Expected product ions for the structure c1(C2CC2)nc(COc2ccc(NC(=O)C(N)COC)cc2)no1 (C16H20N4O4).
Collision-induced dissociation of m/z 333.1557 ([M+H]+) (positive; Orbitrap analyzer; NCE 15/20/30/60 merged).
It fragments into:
{"productMz": [74.0599,44.0494,232.1082,333.1556,164.0819,42.0337,69.0333,147.0551,45.0334,192.0770,248.1032,109.0519,59.0363,94.0648],
 "y": [100,29,26,13,12,3,3,3,3,3,2,2,2,2],
 "ann": ["C3H8NO+","C2H6N+","C12H14N3O2+","C16H21N4O4+","C8H10N3O+","C2H4N+","C4H5O+","C8H7N2O+","C2H5O+","C9H10N3O2+","C12H14N3O3+","","","C6H8N+"]}
